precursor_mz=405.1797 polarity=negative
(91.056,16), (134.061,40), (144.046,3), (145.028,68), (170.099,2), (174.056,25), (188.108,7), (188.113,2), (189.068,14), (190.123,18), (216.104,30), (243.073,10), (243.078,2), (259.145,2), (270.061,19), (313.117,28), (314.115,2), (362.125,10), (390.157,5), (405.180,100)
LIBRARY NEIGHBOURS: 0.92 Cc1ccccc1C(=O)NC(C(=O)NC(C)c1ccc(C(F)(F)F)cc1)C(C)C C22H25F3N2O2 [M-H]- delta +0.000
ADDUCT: [M-H]-
FORMULA: C22H25F3N2O2
PRECURSOR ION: C22H24F3N2O2-
SMILES: Cc1ccccc1C(=O)NC(C(=O)NC(C)c1cccc(C(F)(F)F)c1)C(C)C
INSTRUMENT: Bruker timsTOF Pro 2
COLLISION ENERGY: 40 eV
CCS: 197.8
